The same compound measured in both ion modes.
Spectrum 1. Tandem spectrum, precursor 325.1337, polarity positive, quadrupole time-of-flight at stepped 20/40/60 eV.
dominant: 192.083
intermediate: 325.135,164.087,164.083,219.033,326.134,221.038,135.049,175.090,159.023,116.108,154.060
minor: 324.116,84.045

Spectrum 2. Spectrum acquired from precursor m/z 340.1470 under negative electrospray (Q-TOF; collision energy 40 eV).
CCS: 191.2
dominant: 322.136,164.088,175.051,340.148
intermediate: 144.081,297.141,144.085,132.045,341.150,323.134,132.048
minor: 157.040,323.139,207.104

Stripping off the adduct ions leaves 341.1530 from 325.1337 as [M+H-NH3]+; 341.1543 from 340.1470 as [M-H]-.
{"formula": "C19H20FN3O2", "fragments": "from the [M-H]- precursor, 322.136 C19H17FN3O-; 297.141 C18H18FN2O-; 175.051 C9H7N2O2-; 164.088 C10H11FN-; 144.081 C10H10N-", "smiles": "Cc1c(NC(=O)c2ccc(N3CCCC3)c(F)c2)cccc1C(N)=O"}
